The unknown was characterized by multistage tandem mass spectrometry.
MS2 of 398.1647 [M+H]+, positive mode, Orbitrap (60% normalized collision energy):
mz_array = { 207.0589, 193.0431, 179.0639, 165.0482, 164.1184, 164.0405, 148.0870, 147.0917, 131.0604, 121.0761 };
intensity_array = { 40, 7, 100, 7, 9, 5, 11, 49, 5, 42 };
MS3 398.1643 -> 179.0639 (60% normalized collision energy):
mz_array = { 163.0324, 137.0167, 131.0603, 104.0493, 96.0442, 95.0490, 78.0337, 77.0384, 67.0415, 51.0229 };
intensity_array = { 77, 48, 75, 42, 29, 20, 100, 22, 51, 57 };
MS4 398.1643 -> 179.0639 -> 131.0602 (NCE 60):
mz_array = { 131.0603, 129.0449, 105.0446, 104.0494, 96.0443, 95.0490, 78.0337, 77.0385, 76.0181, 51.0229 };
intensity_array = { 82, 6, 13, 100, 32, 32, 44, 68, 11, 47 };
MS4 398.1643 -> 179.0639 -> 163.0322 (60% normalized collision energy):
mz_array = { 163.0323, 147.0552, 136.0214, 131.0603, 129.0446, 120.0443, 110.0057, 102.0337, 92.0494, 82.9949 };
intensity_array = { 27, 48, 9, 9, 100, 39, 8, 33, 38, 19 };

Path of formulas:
C20H24N5O2S+ -(C11H13N3O2)-> C9H11N2S+ -(CH4S)-> C8H7N2+
C20H24N5O2S+ -(C11H13N3O2)-> C9H11N2S+ -(CH4)-> C8H7N2S+
Q: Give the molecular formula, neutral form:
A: C20H23N5O2S
Q: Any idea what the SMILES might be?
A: O=C(CCCN1C(=O)CSc2ncccc21)N1CCN(c2ccccn2)CC1
Q: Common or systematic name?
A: 1-{4-OXO-4-[4-(PYRIDIN-2-YL)PIPERAZIN-1-YL]BUTYL}-1H,2H,3H-PYRIDO[2,3-B][1,4]THIAZIN-2-ONE
